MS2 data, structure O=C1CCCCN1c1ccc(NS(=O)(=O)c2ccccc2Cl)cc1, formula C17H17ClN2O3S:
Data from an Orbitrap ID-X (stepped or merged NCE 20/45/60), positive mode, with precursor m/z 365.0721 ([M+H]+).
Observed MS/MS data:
abundant, > 30 %: [82.0649 [C5H8N+] 189.1022 [C11H13N2O+] 365.0718 [C17H18ClN2O3S+]]
less abundant, 5–30 %: [55.0542 [C4H7+] 108.0442 146.0962 [C10H12N+] 147.0917 [C9H11N2+] 161.1073 [C10H13N2+] 175.0867 [C10H11N2O+] 190.1100 [C11H14N2O+]]
low abundance, ≤ 5 %: [120.0441 [C7H6NO+] 131.0729 [C9H9N+] 134.0839 [C8H10N2+] 135.0916 [C8H11N2+] 144.0806 [C10H10N+] 162.1151 [C10H14N2+]]
